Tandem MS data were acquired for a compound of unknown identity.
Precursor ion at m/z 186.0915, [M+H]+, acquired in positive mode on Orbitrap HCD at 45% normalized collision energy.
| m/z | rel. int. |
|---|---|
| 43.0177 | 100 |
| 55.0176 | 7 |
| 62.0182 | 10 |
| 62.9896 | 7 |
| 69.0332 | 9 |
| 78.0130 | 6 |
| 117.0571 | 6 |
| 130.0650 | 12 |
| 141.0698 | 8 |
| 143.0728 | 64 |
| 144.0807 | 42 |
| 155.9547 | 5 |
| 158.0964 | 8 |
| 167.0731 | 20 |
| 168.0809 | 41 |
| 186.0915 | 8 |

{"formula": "C12H11NO", "groups": "ketone; benzene ring; indole", "smiles": "CC(=O)C=Cc1c[nH]c2ccccc12"}
